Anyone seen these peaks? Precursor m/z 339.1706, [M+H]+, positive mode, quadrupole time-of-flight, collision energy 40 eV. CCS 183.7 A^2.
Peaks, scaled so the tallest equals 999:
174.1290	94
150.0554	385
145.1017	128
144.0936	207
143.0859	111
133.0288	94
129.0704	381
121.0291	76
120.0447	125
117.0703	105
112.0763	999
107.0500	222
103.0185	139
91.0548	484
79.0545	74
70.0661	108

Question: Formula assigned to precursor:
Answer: C20H23N2O3+
Question: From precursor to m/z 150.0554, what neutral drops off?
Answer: C12H15NO
Question: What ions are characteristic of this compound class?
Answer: 91.0548 = benzyl/tropylium; 70.0661 = pyrrolinium (proline/pyrrolidine immonium)
Question: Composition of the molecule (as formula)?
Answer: C20H22N2O3
Question: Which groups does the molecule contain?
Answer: amide, benzene ring, pyrrolidine
Question: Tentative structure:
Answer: NC(=O)c1ccc(OCC(=O)N2CCCC2Cc2ccccc2)cc1
